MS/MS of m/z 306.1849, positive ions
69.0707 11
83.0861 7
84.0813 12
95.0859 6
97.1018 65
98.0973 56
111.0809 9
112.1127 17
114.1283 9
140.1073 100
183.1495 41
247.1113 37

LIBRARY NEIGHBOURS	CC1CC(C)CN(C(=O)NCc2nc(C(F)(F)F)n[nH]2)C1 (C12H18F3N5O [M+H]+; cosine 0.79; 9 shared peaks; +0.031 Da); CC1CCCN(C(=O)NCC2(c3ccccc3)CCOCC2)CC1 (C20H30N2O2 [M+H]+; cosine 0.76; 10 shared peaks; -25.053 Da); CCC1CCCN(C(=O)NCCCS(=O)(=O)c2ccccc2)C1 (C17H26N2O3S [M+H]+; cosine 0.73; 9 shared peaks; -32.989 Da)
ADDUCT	[M+H]+
NEUTRAL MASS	305.1773
FORMULA	C13H27N3O3S
SMILES	CC(C)NS(=O)(=O)CCNC(=O)N1CCC(C)C(C)C1
INSTRUMENT	Bruker timsTOF Pro 2
COLLISION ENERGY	40 eV
CCS	173.0
